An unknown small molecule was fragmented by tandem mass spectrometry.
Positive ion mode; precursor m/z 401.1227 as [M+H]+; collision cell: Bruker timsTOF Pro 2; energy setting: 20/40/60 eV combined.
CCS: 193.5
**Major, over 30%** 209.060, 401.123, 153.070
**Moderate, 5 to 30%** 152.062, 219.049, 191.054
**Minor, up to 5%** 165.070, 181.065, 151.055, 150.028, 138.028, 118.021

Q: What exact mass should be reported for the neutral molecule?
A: 400.1147
Q: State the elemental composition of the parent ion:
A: C20H16F3N4O2+
Q: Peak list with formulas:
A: 219.049 C7H6F3N4O+, 209.060 C14H9O2+, 191.054 C6H6F3N4+, 165.070 C13H9+, 153.070 C12H9+
Q: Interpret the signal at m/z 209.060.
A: C14H9O2+
Q: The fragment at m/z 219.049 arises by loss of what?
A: C13H10O
Q: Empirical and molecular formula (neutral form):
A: C20H15F3N4O2
Q: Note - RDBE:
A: 14
Q: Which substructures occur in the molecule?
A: amide; benzene ring; furan; trifluoromethyl
Q: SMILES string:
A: c1(C(F)(F)F)nnc2n1CCN(C(=O)c1oc3c(ccc4ccccc43)c1C)C2
Q: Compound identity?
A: 7-{3-methylnaphtho[1,2-b]furan-2-carbonyl}-3-(trifluoromethyl)-5H,6H,7H,8H-[1,2,4]triazolo[4,3-a]pyrazine
